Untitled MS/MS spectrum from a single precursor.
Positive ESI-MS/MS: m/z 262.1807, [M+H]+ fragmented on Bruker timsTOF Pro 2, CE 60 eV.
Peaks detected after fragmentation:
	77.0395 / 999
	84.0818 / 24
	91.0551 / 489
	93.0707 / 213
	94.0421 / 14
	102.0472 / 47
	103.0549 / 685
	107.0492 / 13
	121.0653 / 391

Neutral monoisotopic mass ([M+H]+): 262.1807 - 1.0073 = 261.1734 Da
There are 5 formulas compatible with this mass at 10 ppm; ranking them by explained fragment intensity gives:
C16H23NO2 +2.1 ppm, 100%
C11H24ClN5 +5.4 ppm, 15%
C9H20FN7O +8.0 ppm, 10%
C9H23N7S -0.5 ppm, 8%
C16H23NO2 was retained as the molecular formula: +2.1 ppm, RDBE 6, best fragment agreement.
Peak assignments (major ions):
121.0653 C8H9O+, loss of C8H15NO
103.0549 C8H7+, loss of C8H17NO2
102.0472 C8H6+, loss of C8H18NO2
93.0707 C7H9+, loss of C9H15NO2
91.0551 C7H7+, loss of C9H17NO2; benzyl/tropylium
77.0395 C6H5+, loss of C10H19NO2; phenyl
This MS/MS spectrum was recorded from CC(C(=O)N1CCCC(C)C1C)c1cccc(O)c1, which has the formula C16H23NO2.
